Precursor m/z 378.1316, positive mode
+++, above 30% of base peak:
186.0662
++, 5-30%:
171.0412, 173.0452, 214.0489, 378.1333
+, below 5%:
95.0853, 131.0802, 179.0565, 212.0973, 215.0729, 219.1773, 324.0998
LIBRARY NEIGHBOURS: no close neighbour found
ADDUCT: [M+Na]+
CANDIDATE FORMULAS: C20H21NO5 (+1.1 ppm), C15H22ClF4N3 (-4.1 ppm), C11H26N5O4PS (-5.4 ppm), C12H26ClN5O3S (-5.9 ppm), C11H20F3N7OS (+6.1 ppm); 63 CHNOPSFCl formulas within 10 ppm
FORMULA: C20H21NO5
SMILES: CC=Cc1ccc(OCC(=O)Nc2ccc3c(c2)OCCO3)c(OC)c1
NAME: N-(2,3-dihydro-1,4-benzodioxin-6-yl)-2-[2-methoxy-4-(prop-1-en-1-yl)phenoxy]acetamide
INSTRUMENT: Bruker timsTOF Pro 2
COLLISION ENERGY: 40 eV
CCS: 201.7
